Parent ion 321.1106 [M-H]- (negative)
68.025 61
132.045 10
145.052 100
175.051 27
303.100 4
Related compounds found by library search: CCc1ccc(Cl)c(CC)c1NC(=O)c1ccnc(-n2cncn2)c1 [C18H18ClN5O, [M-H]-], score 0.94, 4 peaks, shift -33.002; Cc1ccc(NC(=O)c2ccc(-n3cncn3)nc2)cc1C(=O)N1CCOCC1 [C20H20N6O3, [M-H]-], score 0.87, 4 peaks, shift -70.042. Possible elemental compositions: C16H14N6O2 (+0.2 ppm), C12H19FN2O7 (+0.8 ppm), C9H19F4N4O2P (-0.9 ppm), C14H24FO3PS (+3.4 ppm), C15H18F4O3 (-4.1 ppm); 59 CHNOPSFCl formulas within 10 ppm. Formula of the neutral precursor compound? C16H14N6O2. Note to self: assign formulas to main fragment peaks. 303.100 C16H11N6O-, 175.051 C9H7N2O2-, 145.052 C7H5N4-, 132.045 C8H6NO-, 68.025 C2H2N3-. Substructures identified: amide; benzene ring; pyridine. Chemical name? N-(5-carbamoyl-2-methylphenyl)-2-(1H-1,2,4-triazol-1-yl)pyridine-4-carboxamide. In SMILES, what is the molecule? Cc1ccc(C(N)=O)cc1NC(=O)c1ccnc(-n2cncn2)c1. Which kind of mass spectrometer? Bruker timsTOF Pro 2. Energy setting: 40 eV. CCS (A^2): 191.7.
